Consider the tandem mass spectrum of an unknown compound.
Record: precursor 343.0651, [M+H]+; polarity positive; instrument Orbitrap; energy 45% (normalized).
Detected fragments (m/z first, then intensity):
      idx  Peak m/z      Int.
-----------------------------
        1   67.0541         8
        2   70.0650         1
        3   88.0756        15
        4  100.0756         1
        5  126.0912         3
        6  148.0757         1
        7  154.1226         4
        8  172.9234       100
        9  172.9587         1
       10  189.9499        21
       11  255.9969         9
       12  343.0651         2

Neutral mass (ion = [M+H]+): 343.0651 - 1.0073 = 342.0578 Da.
Elemental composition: C14H19BrN2O3, -0.2 ppm, RDBE 6.
Peak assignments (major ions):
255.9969 C10H11BrNO2+, loss of morpholine (C4H9NO)
189.9499 C5H5BrNO2+, loss of C9H15NO
172.9234 C5H2BrO2+, loss of C9H18N2O
154.1226 C9H16NO+, loss of C5H4BrNO2
88.0756 C4H10NO+, loss of C10H10BrNO2
67.0541 C5H7+, loss of C9H13BrN2O3
Fragment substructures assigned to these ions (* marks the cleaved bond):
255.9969 *C1(CNC(=O)c2ccc(Br)o2)CCC1
189.9499 *NC(=O)c1ccc(Br)o1
172.9234 *C(=O)c1ccc(Br)o1
154.1226 *CC1(N2CCOCC2)CCC1
Hence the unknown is O=C(NCC1(N2CCOCC2)CCC1)c1ccc(Br)o1, corresponding to C14H19BrN2O3.
